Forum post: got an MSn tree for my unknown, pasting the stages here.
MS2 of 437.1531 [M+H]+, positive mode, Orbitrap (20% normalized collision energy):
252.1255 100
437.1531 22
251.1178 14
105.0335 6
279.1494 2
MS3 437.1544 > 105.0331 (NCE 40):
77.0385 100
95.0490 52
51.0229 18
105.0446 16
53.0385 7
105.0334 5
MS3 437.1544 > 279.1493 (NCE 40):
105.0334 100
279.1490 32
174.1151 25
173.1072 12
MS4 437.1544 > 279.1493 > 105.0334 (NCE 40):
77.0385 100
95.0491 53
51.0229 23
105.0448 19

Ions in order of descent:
C24H25N2O4S+ -(C17H20N2O3S)-> C7H5O+
Formula: C24H24N2O4S
Smiles: N(c1ccc2c(c1)CCCN2C(=O)c1ccccc1)S(=O)(=O)CCOc1ccccc1
